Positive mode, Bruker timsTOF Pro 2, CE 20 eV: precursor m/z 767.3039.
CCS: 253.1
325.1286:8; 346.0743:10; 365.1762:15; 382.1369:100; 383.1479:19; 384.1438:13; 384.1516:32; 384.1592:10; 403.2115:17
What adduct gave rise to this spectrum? [2M+H]+. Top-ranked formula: C20H21N3O5. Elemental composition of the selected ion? C40H43N6O10+.
